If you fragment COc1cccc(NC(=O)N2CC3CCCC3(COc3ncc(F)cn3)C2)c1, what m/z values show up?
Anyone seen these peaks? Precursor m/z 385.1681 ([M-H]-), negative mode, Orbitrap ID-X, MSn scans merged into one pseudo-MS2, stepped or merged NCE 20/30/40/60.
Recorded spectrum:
BEGIN PEAKS
41.9984|40 CNO-
44.9980|10
58.9938|14
65.0144|13 C3HN2-
86.0047|11
113.0156|100 C4H2FN2O-
146.0247|23 C8H4NO2-
END PEAKS
